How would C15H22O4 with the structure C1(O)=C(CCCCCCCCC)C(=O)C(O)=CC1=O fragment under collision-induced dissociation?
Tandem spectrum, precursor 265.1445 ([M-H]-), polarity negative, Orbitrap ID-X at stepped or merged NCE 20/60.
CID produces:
above 30% of base peak:
265.1444
5-30%:
96.0210 123.0081 124.0159 152.0107 237.1487
below 5%:
95.0132 111.0081 165.0185 166.0263
